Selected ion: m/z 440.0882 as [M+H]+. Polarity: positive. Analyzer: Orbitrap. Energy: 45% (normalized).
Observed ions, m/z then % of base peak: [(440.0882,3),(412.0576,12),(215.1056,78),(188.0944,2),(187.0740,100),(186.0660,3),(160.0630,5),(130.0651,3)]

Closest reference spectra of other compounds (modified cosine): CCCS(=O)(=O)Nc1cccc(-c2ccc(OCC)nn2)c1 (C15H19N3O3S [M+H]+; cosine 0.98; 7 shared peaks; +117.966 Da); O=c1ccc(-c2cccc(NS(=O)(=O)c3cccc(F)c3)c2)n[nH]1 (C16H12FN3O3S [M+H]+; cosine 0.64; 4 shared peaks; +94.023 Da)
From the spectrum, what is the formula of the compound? C19H16F3N3O4S
Give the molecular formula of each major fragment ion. 412.0576 C17H13F3N3O4S+; 186.0660 C10H8N3O+
Groups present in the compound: aniline nitrogen, sulfonamide, benzene ring, trifluoromethyl
Q: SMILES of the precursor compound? CCOc1ccc(-c2cccc(NS(=O)(=O)c3ccc(OC(F)(F)F)cc3)c2)nn1
